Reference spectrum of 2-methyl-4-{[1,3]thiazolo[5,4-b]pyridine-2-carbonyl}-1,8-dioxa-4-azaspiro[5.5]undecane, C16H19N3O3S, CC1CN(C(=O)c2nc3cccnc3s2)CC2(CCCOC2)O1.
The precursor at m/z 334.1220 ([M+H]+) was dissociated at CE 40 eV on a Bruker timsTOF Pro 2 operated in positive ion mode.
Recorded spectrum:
[79.0551,14] (C6H7+), [84.0451,14] (C4H6NO+), [87.0447,17] (C4H7O2+), [97.0657,100] (C6H9O+), [115.0762,19] (C6H11O2+), [162.9972,28] (C7H3N2OS+), [170.1187,15] (C9H16NO2+), [334.1230,21] (C16H20N3O3S+)
